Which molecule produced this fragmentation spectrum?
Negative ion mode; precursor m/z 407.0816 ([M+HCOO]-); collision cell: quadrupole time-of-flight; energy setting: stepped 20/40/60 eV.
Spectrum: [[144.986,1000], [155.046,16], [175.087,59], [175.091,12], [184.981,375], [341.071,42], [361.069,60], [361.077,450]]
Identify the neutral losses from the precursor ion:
CH2O2 (formic acid from the adduct) to 361.077
Suggest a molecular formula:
C18H16ClFN2O3
In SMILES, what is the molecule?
N1(C(=O)COc2ccc(F)cc2Cl)CCCc2c(C(N)=O)cccc21
What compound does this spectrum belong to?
1-[2-(2-chloro-4-fluorophenoxy)acetyl]-1,2,3,4-tetrahydroquinoline-5-carboxamide
